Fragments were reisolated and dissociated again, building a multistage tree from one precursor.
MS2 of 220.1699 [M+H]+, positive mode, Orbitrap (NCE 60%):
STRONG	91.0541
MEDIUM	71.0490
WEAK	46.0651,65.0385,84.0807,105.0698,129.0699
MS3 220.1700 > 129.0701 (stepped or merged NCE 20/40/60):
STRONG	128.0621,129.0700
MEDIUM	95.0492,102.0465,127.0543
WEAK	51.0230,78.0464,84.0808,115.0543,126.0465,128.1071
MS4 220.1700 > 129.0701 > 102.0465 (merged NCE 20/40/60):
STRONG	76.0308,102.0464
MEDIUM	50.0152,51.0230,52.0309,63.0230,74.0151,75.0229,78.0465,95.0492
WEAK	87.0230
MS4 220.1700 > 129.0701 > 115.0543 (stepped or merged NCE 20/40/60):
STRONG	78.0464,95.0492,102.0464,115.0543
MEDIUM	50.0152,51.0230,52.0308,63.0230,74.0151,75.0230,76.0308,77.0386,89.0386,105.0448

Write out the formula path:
C14H22NO+ -(C4H13NO)-> C10H9+ -(C2H3)-> C8H6+
C14H22NO+ -(C4H13NO)-> C10H9+ -(CH2)-> C9H7+
Provide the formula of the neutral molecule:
C14H21NO
2D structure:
CCNC(Cc1ccccc1)C1CCCO1
What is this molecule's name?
Zylofuramine
